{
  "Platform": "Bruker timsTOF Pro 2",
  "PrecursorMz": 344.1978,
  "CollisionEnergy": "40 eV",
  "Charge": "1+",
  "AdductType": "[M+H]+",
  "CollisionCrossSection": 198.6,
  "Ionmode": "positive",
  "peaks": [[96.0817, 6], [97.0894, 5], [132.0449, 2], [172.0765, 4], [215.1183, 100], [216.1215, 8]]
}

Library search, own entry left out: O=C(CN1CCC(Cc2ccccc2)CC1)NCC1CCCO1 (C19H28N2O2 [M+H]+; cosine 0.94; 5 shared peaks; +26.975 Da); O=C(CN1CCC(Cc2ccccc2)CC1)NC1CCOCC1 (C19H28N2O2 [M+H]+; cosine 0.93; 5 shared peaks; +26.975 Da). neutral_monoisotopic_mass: 343.1896. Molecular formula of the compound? C19H25N3O3. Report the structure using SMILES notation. N#Cc1ccc(OC2CCN(CC(=O)NCC3CCCO3)CC2)cc1.
